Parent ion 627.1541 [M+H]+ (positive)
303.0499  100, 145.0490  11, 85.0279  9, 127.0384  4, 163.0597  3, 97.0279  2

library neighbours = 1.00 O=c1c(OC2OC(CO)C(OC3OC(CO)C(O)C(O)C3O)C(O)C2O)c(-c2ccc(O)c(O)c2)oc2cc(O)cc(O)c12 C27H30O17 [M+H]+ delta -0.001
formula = C27H30O17
fragments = 303.0499 C15H11O7+; 145.0490 C6H9O4+; 127.0384 C6H7O3+; 85.0279 C4H5O2+
np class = Shikimates and Phenylpropanoids > Flavonoids
smiles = OC1C(Oc2c(-c3ccc(O)c(O)c3)oc3cc(O)cc(O)c3c2=O)OC(COC2OC(CO)C(O)C(O)C2O)C(O)C1O
name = Quercetin 3-gentiobioside
reported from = Vicia faba, Vachellia tortilis and 20 more
instrument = Orbitrap ID-X
collision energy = 20% (normalized)
